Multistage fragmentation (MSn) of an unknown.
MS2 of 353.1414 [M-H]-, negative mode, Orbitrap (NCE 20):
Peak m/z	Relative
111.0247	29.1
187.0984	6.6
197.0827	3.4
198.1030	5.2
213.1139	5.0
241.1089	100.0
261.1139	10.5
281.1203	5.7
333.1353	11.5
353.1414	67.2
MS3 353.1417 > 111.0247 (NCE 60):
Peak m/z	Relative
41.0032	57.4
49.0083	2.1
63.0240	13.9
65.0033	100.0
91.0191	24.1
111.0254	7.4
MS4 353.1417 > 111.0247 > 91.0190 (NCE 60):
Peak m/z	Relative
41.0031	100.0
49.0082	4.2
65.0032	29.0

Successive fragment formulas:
C19H18FN4O2- -(C13H14N4O)-> C6H4FO- -(FH)-> C6H3O-
Elemental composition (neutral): C19H19FN4O2
Structural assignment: CCc1nc(-c2ccccc2NC(=O)C(C)Oc2ccccc2F)n[nH]1
